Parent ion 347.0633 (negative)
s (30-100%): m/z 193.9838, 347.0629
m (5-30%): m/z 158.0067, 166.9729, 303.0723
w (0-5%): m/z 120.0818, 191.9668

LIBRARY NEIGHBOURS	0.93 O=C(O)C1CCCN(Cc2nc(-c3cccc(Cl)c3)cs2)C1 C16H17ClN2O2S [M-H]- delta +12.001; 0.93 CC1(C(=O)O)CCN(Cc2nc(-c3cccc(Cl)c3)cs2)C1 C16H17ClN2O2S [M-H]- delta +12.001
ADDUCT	[M-H]-
CANDIDATE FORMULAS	C17H17ClN2O2S (+1.9 ppm), C23H9FN2O (+2.0 ppm), C14H15ClF6O (-2.8 ppm), C13H16O11 (+3.8 ppm), C12H19F3O4S2 (+8.3 ppm); 115 CHNOPSFCl formulas within 10 ppm
FORMULA	C17H17ClN2O2S
PRECURSOR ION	C17H16ClN2O2S-
FRAGMENTS	303.0723 C16H16ClN2S-; 193.9838 C9H5ClNS-; 158.0067 C9H4NS-
SMILES	O=C(O)C1CC2CCC1N2Cc1nc(-c2cccc(Cl)c2)cs1
NAME	7-{[4-(3-chlorophenyl)-1,3-thiazol-2-yl]methyl}-7-azabicyclo[2.2.1]heptane-2-carboxylic acid
INSTRUMENT	Bruker timsTOF Pro 2
COLLISION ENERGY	stepped 20/40/60 eV
CCS	192.3
